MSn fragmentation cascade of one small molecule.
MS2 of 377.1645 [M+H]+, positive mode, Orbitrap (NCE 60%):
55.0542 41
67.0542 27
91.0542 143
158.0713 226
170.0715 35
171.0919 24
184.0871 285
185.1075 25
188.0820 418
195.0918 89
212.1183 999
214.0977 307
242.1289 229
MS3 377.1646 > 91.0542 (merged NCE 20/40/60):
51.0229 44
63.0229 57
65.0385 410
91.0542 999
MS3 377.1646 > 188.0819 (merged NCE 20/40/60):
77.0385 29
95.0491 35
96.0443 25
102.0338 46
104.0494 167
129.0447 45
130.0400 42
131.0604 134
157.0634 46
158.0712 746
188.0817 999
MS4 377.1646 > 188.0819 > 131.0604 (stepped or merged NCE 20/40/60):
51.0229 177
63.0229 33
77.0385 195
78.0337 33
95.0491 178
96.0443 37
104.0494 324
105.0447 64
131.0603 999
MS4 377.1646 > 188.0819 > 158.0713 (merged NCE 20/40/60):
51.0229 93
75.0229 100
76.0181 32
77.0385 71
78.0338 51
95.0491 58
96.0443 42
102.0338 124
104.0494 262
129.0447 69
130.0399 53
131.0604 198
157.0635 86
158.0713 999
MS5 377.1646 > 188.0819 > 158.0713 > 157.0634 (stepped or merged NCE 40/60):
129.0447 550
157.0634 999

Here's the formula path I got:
C18H25N4O3S+ -(C8H15NO2S)-> C10H10N3O+ -(C2H3NO)-> C8H7N2+
C18H25N4O3S+ -(C8H15NO2S)-> C10H10N3O+ -(CH2O)-> C9H8N3+ -(H)-> C9H7N3+
Question: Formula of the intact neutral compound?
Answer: C18H24N4O3S
Question: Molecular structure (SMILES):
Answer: CN(C1CCCN(c2nc3c(cc2C#N)COCC3)C1)S(=O)(=O)C1CC1
